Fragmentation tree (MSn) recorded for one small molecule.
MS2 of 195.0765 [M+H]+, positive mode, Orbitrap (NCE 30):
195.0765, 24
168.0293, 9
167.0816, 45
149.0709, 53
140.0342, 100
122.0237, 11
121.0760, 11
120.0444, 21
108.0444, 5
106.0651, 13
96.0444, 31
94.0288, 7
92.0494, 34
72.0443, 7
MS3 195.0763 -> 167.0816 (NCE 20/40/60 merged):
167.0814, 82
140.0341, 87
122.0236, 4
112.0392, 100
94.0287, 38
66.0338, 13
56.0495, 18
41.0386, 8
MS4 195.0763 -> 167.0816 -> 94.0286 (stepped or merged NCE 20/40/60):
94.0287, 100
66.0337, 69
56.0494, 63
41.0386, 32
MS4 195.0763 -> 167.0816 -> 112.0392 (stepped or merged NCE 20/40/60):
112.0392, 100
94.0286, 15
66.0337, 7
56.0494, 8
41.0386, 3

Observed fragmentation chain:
C9H11N2O3+ -(CO)-> C8H11N2O2+ -(C3H7NO)-> C5H4NO+
C9H11N2O3+ -(CO)-> C8H11N2O2+ -(C3H5N)-> C5H6NO2+
What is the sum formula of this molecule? C9H10N2O3
Connectivity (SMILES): CN(C)C(=O)c1cccc(C(=O)O)n1
